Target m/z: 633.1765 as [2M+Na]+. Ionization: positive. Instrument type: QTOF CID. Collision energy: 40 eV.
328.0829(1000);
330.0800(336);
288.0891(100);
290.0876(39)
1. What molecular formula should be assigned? C15H16ClN3O2
2. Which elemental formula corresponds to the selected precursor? C30H32Cl2N6NaO4+
3. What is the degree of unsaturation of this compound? 9
